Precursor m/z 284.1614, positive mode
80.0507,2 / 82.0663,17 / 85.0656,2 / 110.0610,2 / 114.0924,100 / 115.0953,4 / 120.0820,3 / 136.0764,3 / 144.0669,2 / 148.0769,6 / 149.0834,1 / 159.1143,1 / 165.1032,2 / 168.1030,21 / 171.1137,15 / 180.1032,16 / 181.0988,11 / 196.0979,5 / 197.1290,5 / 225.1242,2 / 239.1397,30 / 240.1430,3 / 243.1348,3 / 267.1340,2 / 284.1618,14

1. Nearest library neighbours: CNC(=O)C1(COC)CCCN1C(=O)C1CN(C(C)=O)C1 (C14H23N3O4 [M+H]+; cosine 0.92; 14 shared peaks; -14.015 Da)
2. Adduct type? [M+H]+
3. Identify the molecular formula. C13H21N3O4
4. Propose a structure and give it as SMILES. COCC1(C(N)=O)CCCN1C(=O)C1CN(C(C)=O)C1
5. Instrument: Bruker timsTOF Pro 2
6. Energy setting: 20/40/60 eV combined
7. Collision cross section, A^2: 157.3
